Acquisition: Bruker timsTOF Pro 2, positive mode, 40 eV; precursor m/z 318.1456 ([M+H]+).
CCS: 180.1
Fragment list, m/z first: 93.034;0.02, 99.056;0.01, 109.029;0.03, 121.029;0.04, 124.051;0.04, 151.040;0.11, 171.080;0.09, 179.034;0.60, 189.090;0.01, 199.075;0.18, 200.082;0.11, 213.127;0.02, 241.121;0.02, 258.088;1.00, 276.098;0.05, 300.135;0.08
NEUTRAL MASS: 317.1376
PRECURSOR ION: C16H20N3O4+
FRAGMENTS: 258.088 C13H12N3O3+, 179.034 C9H7O4+, 151.040 C8H7O3+
FORMULA: C16H19N3O4
RDBE: 9
GROUPS: carboxylic acid; amide; benzene ring; pyrazole
SMILES: n1c(NC(=O)c2cccc(OCC(=O)O)c2)cc(C)n1C(C)C
NAME: 2-(3-{[5-methyl-1-(propan-2-yl)-1H-pyrazol-3-yl]carbamoyl}phenoxy)acetic acid
